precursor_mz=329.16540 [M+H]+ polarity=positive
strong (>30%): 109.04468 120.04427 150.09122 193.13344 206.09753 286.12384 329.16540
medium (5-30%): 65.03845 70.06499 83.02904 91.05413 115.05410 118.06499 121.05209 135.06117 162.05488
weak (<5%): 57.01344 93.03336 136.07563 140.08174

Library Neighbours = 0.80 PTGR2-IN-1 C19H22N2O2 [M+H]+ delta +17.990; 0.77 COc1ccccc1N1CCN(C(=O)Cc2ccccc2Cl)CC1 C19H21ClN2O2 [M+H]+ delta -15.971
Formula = C19H21FN2O2
Diagnostic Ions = 109.04468 = fluorobenzyl; 91.05413 = benzyl/tropylium
Smiles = COc1ccccc1N1CCN(C(=O)Cc2cccc(F)c2)CC1
Instrument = Orbitrap ID-X, MSn scans merged into one pseudo-MS2
Collision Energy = NCE 20/30/40/60 merged
